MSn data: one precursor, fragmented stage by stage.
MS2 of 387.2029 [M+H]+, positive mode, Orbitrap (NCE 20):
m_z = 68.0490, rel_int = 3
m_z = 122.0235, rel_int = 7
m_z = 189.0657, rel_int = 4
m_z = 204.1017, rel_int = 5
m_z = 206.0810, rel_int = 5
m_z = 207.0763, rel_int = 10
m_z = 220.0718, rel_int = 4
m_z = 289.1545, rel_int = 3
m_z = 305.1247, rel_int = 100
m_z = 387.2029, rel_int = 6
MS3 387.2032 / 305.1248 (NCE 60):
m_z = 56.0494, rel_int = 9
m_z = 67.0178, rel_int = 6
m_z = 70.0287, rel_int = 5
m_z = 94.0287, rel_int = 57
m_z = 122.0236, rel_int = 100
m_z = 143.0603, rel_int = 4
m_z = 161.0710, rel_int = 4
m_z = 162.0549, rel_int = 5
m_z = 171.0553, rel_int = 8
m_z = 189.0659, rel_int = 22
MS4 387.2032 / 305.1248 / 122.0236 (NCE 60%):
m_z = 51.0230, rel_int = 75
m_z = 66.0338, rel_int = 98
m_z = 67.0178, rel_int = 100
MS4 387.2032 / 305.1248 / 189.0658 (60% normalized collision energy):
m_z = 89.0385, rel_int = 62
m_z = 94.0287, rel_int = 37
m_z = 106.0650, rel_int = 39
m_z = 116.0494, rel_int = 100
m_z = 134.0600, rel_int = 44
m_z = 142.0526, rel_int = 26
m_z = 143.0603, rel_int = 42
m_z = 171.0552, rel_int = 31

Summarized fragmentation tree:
C20H27N4O4+, minus C6H10 gives C14H17N4O4+, minus C8H13N3O2 gives C6H4NO2+
C20H27N4O4+, minus C6H10 gives C14H17N4O4+, minus C4H8N2O2 gives C10H9N2O2+
1. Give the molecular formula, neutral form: C20H26N4O4
2. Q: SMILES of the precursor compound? CCc1nnc(C2CC(O)CN2C(=O)c2ccnc(OC3CCCCC3)c2)o1
